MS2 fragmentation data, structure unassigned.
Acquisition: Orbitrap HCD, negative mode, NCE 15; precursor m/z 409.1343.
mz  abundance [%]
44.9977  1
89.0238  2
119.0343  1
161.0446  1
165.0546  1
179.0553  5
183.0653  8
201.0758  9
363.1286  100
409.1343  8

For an [M+HCOO]- ion, the uncharged species has mass 409.1343 - 44.9982 = 364.1361 Da.
5 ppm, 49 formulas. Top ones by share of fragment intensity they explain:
C15H24O10 -2.3 ppm, 100%
C17H27ClFO3P -2.6 ppm, 96%
C9H23ClF2N8OS -3.1 ppm, 95%
C10H21N8O5P -3.2 ppm, 100%
C11H21ClN8O4 -3.7 ppm, 100%
Equal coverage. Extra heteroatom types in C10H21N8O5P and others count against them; C15H24O10 stands (-2.3 ppm, RDBE 4).
Fragment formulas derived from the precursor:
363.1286 C15H23O10-, loss of formic acid from the adduct (CH2O2)
201.0758 C9H13O5-, loss of C7H12O7
183.0653 C9H11O4-, loss of C7H14O8
179.0553 C6H11O6-, loss of C10H14O6
Each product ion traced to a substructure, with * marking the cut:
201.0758 *OC1OC=CC2(O)C(O)CC(C)(O)C12
183.0653 *C1OC=CC2(O)C(O)CC(C)(O)C12
179.0553 *OC1OC(CO)C(O)C(O)C1O
Answer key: Harpagide (C15H24O10); SMILES CC1(O)CC(O)C2(O)C=COC(OC3OC(CO)C(O)C(O)C3O)C12
Without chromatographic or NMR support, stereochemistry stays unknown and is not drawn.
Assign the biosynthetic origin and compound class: Terpenoids; Monoterpenoids
Organisms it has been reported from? Scrophularia ningpoensis, Harpagophytum procumbens, Ajuga reptans and others
